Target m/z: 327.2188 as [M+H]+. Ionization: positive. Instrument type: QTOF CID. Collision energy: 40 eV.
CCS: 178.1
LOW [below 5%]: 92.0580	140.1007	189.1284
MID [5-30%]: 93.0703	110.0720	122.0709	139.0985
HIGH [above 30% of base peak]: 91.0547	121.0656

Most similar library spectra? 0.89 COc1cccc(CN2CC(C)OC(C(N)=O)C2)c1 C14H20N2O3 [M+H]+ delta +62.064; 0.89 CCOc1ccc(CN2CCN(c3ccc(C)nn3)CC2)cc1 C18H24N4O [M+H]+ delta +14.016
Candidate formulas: C19H26N4O (+2.6 ppm), C12H23FN10 (+7.4 ppm), C16H32F2O2S (+7.4 ppm), C16H30N4OS (-7.7 ppm); 20 CHNOPSFCl formulas within 10 ppm
What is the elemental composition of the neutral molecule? C19H26N4O
Note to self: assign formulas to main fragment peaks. 139.0985 C6H11N4+, 121.0656 C8H9O+, 110.0720 C5H8N3+, 93.0703 C7H9+, 91.0547 C7H7+
What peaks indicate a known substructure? 91.0547 = benzyl/tropylium
What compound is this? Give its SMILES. COc1ccccc1C(NCc1nnc2n1CCC2)C1CCCC1
